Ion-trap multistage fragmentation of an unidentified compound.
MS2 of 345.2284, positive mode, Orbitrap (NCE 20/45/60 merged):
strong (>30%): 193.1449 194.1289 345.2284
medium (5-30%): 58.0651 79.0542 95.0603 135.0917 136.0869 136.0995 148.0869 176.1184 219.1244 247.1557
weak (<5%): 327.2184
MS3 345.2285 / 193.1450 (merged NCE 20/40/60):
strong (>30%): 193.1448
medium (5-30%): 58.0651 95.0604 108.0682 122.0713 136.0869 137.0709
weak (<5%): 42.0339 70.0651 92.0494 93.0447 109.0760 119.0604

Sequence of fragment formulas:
C19H29N4O2+, minus C9H12O2 gives C10H17N4+
ADDUCT: [M+H]+
FORMULA: C19H28N4O2
SMILES: CN1CCN(c2ccnc(NC(=O)C3CC3C3CCOCC3)c2)CC1
